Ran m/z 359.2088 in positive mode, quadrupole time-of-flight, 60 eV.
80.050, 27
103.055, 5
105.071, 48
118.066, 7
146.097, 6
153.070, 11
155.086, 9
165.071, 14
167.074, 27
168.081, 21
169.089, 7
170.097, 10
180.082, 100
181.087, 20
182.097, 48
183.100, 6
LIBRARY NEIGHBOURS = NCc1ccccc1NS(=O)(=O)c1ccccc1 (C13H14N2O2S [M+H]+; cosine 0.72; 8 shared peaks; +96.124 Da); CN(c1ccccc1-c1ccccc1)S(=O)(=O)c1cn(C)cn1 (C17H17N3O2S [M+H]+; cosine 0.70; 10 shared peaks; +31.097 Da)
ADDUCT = [M+H]+
FORMULA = C19H26N4O3
RDBE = 9
SMILES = COCc1ccccc1CNC(=O)CN1CC(OC)CC1c1ncc[nH]1
